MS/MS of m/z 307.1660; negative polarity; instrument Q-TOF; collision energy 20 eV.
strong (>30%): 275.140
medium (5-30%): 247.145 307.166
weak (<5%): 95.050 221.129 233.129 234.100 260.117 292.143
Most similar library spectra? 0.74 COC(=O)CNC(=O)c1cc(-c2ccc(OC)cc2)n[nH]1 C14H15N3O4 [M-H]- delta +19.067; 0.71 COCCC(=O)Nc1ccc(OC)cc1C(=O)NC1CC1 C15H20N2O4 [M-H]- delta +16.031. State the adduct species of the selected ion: [M-H]-. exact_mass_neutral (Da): 308.1736. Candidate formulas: C16H24N2O4 (-1.1 ppm), C17H20N6 (-5.4 ppm), C14H29O5P (-6.4 ppm); 23 CHNOPSFCl formulas within 10 ppm. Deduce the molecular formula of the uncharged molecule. C16H24N2O4. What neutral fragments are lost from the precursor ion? CH4O (methanol) to 275.140. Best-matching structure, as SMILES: O(C)CCC(=O)N1CCC(NC(=O)c2ccoc2CC)CC1.
